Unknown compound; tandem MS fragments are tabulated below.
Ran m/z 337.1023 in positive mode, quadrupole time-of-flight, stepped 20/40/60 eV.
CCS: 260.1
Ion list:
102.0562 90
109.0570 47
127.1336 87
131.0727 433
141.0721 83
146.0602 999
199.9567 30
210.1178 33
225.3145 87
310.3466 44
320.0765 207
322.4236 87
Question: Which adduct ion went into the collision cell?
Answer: [M+H]+
Question: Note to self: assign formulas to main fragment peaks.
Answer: 320.0765 C16H15FNO3S+; 131.0727 C9H9N+
Question: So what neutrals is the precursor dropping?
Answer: H3N (ammonia) to 320.0765
Question: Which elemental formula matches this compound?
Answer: C16H17FN2O3S
Question: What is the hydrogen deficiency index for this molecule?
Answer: 9
Question: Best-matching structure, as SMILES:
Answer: COc1cc(F)ccc1S(=O)(=O)NC1Cc2ccccc2C1N
Question: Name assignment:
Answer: N-[(1R,2R)-1-amino-2,3-dihydro-1H-inden-2-yl]-4-fluoro-2-methoxybenzene-1-sulfonamide
